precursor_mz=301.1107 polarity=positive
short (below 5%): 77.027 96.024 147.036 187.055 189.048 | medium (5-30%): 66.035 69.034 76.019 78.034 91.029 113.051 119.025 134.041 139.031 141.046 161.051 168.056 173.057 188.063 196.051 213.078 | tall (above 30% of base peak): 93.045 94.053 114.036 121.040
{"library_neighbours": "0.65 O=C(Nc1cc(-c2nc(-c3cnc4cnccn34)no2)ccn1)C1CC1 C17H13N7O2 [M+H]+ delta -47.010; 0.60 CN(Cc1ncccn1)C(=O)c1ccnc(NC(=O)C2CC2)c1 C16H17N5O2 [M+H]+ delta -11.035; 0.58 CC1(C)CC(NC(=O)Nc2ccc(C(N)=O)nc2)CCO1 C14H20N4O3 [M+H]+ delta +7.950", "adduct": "[M+H]+", "formula": "C15H13FN4O2", "fragments": "188.063 C10H7FN3+, 139.031 C6H4FN2O+, 121.040 C6H5N2O+, 119.025 C6H3N2O+, 94.053 C5H6N2+, 93.045 C5H5N2+, 91.029 C5H3N2+, 69.034 C4H5O+", "groups": "amide; pyridine; aryl fluoride", "smiles": "O=C(Nc1ccncc1F)c1ccnc(NC(=O)C2CC2)c1", "name": "2-cyclopropaneamido-N-(3-fluoropyridin-4-yl)pyridine-4-carboxamide", "instrument": "Bruker timsTOF Pro 2", "collision_energy": "60 eV"}
